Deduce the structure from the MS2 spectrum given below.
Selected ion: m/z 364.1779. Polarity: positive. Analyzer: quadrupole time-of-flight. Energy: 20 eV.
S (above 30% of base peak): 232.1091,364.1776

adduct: [M+H]+
formula: C20H21N5O2
groups: amide; benzene ring; pyridine; pyrrolidine; imidazole
name: 6-{2-[(2-methyl-1H-1,3-benzodiazol-1-yl)methyl]pyrrolidine-1-carbonyl}pyridine-3-carboxamide
smiles: Cc1nc2ccccc2n1CC1CCCN1C(=O)c1ccc(C(N)=O)cn1
